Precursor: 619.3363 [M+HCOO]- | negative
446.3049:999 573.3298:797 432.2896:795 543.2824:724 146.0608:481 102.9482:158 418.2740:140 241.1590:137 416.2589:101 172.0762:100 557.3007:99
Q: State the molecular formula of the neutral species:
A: C33H45F3N2O3
Q: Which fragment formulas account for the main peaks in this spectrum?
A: 573.3298 C33H44F3N2O3-; 446.3049 C28H39F3N-; 432.2896 C29H38NO2-; 418.2740 C28H36NO2-; 416.2589 C28H34NO2-; 241.1590 C17H21O-; 172.0762 C11H10NO-; 146.0608 C9H8NO-
Q: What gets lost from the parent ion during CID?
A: CH2O2 (formic acid from the adduct) to 573.3298
Q: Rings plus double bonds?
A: 11
Q: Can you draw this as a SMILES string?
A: CC1(C)CCC2(C(=O)NCC(F)(F)F)CCC3(C)C(C(=O)CC4C5(C)C=C(C#N)C(=O)C(C)(C)C5CCC43C)C2C1
Q: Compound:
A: CDDO-dhTFEA
Q: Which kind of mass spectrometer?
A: Orbitrap ID-X
Q: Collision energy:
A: 60% (normalized)
